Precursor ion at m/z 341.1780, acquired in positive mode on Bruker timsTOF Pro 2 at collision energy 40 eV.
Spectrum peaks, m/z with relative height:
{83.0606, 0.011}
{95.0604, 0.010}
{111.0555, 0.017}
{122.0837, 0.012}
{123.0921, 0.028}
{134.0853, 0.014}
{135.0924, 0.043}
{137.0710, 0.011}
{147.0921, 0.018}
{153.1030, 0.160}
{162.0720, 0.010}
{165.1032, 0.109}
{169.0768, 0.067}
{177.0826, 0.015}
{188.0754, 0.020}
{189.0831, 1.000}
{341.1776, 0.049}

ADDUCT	[M+H]+
CANDIDATE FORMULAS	C19H21FN4O (+2.3 ppm), C11H25FN6O3S (+4.2 ppm), C13H23F3N4O3 (-4.4 ppm), C14H21F5N4 (+6.1 ppm), C17H31Cl2FO (-8.5 ppm); 42 CHNOPSFCl formulas within 10 ppm
FORMULA	C19H21FN4O
FRAGMENTS	189.0831 C11H10FN2+, 165.1032 C9H13N2O+, 153.1030 C8H13N2O+
SMILES	Cc1cc(NCC2CCOC2c2nccn2C)c2cccc(F)c2n1
